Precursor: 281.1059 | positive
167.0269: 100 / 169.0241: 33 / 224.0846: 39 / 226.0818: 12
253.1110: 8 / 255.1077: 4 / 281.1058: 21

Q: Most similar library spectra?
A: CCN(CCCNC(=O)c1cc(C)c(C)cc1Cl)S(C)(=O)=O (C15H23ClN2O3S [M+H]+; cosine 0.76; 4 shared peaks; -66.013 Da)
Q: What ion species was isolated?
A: [M+H]+
Q: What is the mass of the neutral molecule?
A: 280.0979
Q: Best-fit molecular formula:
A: C14H17ClN2O2
Q: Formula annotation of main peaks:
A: 253.1110 C13H18ClN2O+; 224.0846 C12H15ClNO+; 167.0269 C9H8ClO+
Q: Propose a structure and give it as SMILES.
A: O=C1CN(C(=O)c2cc(C)c(C)cc2Cl)CC(C)N1
Q: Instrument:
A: Bruker timsTOF Pro 2
Q: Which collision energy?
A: 20 eV
Q: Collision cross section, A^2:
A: 164.3
